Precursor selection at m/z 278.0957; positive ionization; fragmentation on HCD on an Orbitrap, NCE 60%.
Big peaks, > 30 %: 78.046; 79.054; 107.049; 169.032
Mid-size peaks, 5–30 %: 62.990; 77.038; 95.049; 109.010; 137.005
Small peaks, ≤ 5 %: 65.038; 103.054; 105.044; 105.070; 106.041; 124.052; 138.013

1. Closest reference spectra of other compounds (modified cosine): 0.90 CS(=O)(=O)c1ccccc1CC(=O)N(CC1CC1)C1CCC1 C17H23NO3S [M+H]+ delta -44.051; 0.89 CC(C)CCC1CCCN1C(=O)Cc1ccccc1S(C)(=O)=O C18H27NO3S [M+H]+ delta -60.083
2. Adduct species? [M+H]+
3. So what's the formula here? C13H15N3O2S
4. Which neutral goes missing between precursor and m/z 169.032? C5H7N3
5. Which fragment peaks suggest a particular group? 77.038 = phenyl
6. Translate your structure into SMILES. CS(=O)(=O)c1ccccc1Cn1cc(C2CC2)nn1
